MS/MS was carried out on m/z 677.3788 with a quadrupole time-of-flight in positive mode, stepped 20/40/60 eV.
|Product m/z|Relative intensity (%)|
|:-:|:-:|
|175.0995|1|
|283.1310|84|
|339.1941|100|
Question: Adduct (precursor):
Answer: [2M+H]+
Question: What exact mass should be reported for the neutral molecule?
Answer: 338.1855
Question: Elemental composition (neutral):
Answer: C18H22N6O
Question: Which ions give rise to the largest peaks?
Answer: 339.1941 C18H23N6O+; 283.1310 C14H15N6O+
Question: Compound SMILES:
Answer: Cc1c(C(=O)Nc2cccc(-c3nncn3C)c2)cnn1C(C)(C)C
